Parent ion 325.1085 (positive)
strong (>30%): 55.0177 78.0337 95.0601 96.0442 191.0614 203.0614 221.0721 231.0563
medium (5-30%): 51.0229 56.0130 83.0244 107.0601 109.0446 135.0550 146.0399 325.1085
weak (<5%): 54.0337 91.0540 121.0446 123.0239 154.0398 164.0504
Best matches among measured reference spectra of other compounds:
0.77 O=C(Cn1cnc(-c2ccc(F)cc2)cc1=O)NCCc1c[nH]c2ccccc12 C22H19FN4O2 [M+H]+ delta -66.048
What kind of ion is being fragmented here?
[M+H]+
Possible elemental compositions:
C17H13FN4O2 (-3.2 ppm), C8H20F3N4O2PS (+4.8 ppm), C11H18ClF5N2O (-4.8 ppm); 35 CHNOPSFCl formulas within 5 ppm
What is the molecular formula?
C17H13FN4O2
In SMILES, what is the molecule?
O=C(Cn1cnc(-c2ccc(F)cc2)cc1=O)Nc1ccccn1
Instrument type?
Orbitrap ID-X, MSn scans merged into one pseudo-MS2
CE:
merged NCE 20/30/40/60
